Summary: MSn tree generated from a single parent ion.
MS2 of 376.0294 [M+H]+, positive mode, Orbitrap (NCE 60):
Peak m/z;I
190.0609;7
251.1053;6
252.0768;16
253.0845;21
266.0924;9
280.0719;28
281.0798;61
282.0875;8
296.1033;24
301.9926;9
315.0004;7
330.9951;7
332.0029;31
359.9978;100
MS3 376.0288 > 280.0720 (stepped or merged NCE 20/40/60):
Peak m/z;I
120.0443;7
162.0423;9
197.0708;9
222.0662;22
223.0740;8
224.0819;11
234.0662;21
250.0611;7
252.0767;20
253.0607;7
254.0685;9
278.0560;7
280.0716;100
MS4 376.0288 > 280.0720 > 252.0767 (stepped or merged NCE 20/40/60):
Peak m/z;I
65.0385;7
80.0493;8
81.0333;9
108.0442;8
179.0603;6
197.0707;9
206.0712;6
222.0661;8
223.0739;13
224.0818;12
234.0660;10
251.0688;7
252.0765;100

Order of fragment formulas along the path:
C16H15BrN3O3+ -(CH5Br)-> C15H10N3O3+ -(CO)-> C14H10N3O2+
{"formula": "C16H14BrN3O3", "smiles": "c1cc(O)c(Br)cc1Nc1ncnc2cc(OC)c(OC)cc12", "name": "WHI-P154"}
